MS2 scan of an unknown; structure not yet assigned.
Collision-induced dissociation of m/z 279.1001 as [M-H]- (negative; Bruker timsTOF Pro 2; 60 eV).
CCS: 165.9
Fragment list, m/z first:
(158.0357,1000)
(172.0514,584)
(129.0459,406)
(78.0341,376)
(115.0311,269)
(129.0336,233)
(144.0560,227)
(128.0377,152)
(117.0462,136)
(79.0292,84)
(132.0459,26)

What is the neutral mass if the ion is [M-H]-? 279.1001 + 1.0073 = 280.1074 Da.
Candidate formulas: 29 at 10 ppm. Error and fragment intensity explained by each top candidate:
C14H12N6O +0.4 ppm, 100%
C11H13FN6O2 -3.7 ppm, 100%
C12H17N4O2P -5.5 ppm, 100%
C13H17ClN4O -6.1 ppm, 100%
Rather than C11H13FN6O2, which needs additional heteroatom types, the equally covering C14H12N6O is selected (+0.4 ppm, RDBE 12).
Fragment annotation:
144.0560 C8H6N3-, loss of C6H5N3O
78.0341 C5H4N-, loss of C9H7N5O
Substructure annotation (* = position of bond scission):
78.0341 *c1ccncc1
So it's Cc1ccc(NC(=O)c2ccncc2)cc1-n1cnnn1, which fits C14H12N6O.
